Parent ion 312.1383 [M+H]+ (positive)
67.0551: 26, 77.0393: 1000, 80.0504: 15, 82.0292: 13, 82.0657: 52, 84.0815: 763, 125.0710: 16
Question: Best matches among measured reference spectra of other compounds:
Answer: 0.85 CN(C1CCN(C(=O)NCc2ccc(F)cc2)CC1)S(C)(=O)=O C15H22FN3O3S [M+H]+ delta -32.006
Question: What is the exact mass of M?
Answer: 311.1304
Question: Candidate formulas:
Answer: C14H21N3O3S (+2.1 ppm), C13H26ClNO3S (-3.8 ppm), C10H20F2N5O2P (-4.0 ppm), C10H21N3O8 (-5.9 ppm), C11H25N3O3S2 (-8.7 ppm); 34 CHNOPSFCl formulas within 10 ppm
Question: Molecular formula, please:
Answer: C14H21N3O3S
Question: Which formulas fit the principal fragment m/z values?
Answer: 84.0815 C5H10N+; 82.0657 C5H8N+; 77.0393 C6H5+
Question: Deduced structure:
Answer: CCNC(=O)N1CCCC(NS(=O)(=O)c2ccccc2)C1
Question: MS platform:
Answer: Bruker timsTOF Pro 2
Question: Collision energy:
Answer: 60 eV
Question: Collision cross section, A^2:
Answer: 170.4
